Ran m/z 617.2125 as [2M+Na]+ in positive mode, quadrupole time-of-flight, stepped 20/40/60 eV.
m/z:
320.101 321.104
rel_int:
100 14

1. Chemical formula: C16H15N3O3
